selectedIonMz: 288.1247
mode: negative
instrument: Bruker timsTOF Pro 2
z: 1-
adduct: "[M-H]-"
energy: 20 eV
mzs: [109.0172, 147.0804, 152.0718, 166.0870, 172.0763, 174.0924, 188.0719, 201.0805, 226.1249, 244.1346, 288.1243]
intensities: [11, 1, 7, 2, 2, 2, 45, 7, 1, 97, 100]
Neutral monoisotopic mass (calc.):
289.1314
Proposed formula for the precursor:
C16H18NO4-
For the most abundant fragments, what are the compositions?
244.1346 C15H18NO2-, 201.0805 C12H11NO2-, 188.0719 C11H10NO2-, 152.0718 C8H10NO2-, 109.0172 C5H3NO2-
Losses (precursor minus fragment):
CO2 (carbon dioxide) to 244.1346
Molecular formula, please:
C16H19NO4
How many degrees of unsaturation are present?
8
What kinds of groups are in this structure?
carboxylic acid, imide
Predicted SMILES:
CC(C)C(C(=O)O)N1C(=O)C2C3C=CC(C4CC34)C2C1=O
